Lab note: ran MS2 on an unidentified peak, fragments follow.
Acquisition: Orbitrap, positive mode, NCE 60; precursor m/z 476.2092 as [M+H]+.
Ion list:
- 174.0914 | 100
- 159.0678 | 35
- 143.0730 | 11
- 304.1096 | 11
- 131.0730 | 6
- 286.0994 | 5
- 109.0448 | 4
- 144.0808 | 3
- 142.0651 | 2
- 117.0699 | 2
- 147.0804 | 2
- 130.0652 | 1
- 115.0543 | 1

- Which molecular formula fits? C26H26FN5O3
- Structure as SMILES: Fc1ccc(CN2CCCn3nc(C(=O)NCCc4c[nH]c5ccc(OC)cc45)cc3C2=O)cc1
